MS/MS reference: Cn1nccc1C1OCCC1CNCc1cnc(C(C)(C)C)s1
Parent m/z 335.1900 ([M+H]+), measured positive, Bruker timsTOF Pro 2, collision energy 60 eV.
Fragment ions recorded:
LARGE: [86.006 / 127.046 / 137.043 / 142.070]
MEDIUM: [77.039 / 95.061 / 96.082 / 112.023 / 120.082 / 126.038 / 139.045 / 151.087]
